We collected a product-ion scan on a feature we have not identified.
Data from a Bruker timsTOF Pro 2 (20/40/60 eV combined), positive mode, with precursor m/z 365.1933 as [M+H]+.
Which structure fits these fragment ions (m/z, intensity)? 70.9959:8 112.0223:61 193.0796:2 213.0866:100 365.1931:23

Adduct [M+H]+ -> M = 365.1933 - 1.0073 = 364.1860 Da
For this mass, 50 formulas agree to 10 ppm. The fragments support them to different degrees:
C14H26F2N6OS +0.9 ppm, 100%
C12H28F3N4O3P +2.5 ppm, 100%
C17H25FN6S +4.1 ppm, 100%
Fragment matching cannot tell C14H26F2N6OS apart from C17H25FN6S; the correct formula is C17H25FN6S (+4.1 ppm, RDBE 8).
Annotated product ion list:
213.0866 C10H14FN2S+, loss of C7H12N4
112.0223 C5H6NS+, loss of C12H20FN5
Structure: C1(F)CC(CN(C)Cc2nc(C3CC3)n[nH]2)N(Cc2csc(C)n2)C1 (C17H25FN6S).
